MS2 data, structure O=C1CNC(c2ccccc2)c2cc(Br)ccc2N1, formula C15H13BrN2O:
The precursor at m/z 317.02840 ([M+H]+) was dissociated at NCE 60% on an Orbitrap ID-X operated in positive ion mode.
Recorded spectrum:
m/z 65.03847   4 / 90.04630   9 C7H6+ / 91.05411   100 C7H7+ / 180.08070   78 C13H10N+ / 181.08853   53 C13H11N+ / 181.95996   2 C7H5BrN+ / 192.08072   3 C14H10N+ / 193.08850   16 C14H11N+ / 209.10741   2 C14H13N2+ / 209.95485   7 C8H5BrNO+ / 216.95087   6 / 219.09169   2 C15H11N2+ / 220.07544   3 C15H10NO+ / 257.99121   2 C13H9BrN+ / 260.00647   13 C13H11BrN+
